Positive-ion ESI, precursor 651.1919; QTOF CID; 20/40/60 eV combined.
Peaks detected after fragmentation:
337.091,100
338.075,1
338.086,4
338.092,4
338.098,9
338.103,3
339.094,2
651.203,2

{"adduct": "[2M+Na]+", "formula": "C15H14N4O4", "precursor_ion": "C30H28N8NaO8+", "fragments": "337.091 C15H14N4NaO4+"}
